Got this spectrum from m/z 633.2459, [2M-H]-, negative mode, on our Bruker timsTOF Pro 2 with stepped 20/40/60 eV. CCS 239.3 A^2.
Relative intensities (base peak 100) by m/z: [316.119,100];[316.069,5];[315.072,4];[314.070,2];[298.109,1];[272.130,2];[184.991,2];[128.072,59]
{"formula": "C17H19NO5", "fragments": "316.119 C17H18NO5-; 128.072 C6H10NO2-", "groups": "carboxylic acid; amide; methoxy; benzene ring; piperidine; furan", "smiles": "COc1ccc2c(CC(=O)N3CCCCC3C(=O)O)coc2c1"}
